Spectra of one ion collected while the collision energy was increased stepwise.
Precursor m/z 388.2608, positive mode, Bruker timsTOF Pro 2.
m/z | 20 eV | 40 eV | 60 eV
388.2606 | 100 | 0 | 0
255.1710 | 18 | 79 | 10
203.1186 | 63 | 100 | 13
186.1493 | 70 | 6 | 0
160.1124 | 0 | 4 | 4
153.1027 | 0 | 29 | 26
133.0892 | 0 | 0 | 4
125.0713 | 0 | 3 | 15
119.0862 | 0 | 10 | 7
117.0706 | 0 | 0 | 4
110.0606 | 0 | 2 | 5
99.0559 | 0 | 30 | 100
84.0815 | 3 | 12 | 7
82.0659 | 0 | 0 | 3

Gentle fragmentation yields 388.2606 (C22H34N3O3+) as the main ion, while stronger fragmentation makes 99.0559 (C4H7N2O+) the main ion.
{"adduct": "[M+H]+", "fragments": "255.1710 C13H23N2O3+, 203.1186 C12H15N2O+, 186.1493 C10H20NO2+, 153.1027 C8H13N2O+, 125.0713 C6H9N2O+, 119.0862 C9H11+, 99.0559 C4H7N2O+, 84.0815 C5H10N+", "formula": "C22H33N3O3", "smiles": "O=C(NCCN1CCc2ccccc2C1)N1CCC(OCC2CCCO2)CC1"}
